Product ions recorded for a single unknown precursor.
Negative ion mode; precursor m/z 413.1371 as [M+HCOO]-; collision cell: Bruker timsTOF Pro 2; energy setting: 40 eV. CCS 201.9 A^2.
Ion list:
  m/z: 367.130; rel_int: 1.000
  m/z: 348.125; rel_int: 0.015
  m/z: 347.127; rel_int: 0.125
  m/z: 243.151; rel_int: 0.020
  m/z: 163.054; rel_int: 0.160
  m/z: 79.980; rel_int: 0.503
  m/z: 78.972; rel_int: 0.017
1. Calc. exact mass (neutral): 368.1381
2. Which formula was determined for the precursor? C16H24F3N2O5S-
3. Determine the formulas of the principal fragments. 367.130 C15H22F3N2O3S-; 163.054 C5H11N2O2S-; 79.980 H2NO2S-
4. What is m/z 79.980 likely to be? H2NO2S-
5. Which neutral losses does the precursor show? CH2O2 (formic acid from the adduct) to 367.130
6. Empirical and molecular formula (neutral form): C15H23F3N2O3S
7. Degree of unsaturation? 4
8. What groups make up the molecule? amide; sulfonamide; piperidine; trifluoromethyl
9. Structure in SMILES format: NS(=O)(=O)C1CCN(C(=O)C2C3CCC(CC3)C2C(F)(F)F)CC1
